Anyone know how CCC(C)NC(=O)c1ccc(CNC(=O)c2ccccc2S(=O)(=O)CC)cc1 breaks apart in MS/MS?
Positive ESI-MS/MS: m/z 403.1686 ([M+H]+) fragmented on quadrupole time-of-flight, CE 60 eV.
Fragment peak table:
77.039	4
91.054	10
97.011	10
104.026	19
106.066	24
113.006	8
118.042	7
120.021	4
121.029	7
134.061	5
141.001	7
151.993	4
168.996	100
170.994	6
